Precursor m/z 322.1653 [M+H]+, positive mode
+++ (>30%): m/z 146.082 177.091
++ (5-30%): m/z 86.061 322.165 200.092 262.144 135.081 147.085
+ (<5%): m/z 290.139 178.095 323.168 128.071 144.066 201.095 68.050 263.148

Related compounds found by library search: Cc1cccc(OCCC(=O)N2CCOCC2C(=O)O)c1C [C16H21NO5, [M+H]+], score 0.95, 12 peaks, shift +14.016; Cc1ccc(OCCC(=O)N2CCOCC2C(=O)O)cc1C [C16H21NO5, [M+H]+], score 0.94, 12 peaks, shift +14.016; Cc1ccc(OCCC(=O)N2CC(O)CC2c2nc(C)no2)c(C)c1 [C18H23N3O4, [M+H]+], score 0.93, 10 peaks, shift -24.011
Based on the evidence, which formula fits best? C17H23NO5
Enter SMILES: COC(=O)C1CC(O)CN1C(=O)CCOc1cccc(C)c1C
Instrument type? Bruker timsTOF Pro 2
Energy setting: 20 eV
Collision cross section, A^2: 180.0
